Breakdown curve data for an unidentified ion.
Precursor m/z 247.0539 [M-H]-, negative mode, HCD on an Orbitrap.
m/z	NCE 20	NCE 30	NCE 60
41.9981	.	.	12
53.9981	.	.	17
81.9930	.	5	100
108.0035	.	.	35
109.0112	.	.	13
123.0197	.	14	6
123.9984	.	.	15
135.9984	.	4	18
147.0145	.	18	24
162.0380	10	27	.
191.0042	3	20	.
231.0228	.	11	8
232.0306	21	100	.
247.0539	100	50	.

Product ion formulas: 232.0306 C11H8N2O2S-; 231.0228 C11H7N2O2S-; 135.9984 C7H4OS-; 123.0197 C5H3N2O2-; 109.0112 C6H5S-; 108.0035 C6H4S-; 41.9981 CNO-
Formula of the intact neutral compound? C12H12N2O2S
Class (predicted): Carbonyl compounds
Structure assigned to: Enoximone
Canonical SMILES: c1(C(=O)c2ccc(SC)cc2)[nH]c(=O)[nH]c1C
